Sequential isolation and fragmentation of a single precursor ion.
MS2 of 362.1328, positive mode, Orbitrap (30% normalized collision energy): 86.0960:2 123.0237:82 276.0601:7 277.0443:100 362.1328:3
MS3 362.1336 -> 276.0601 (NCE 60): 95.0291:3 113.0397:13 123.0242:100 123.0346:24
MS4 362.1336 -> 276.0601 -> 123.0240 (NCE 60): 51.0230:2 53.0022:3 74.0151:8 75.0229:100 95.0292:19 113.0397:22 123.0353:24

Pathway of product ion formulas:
C18H21FN3O2S+ -(C5H10O)-> C13H11FN3OS+ -(C6H7N3S)-> C7H4FO+
- Which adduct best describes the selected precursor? [M+H]+
- State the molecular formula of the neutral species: C18H20FN3O2S
- Enter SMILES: O=C(Nc1nc(CCC(=O)NC2CCCC2)cs1)c1ccc(F)cc1
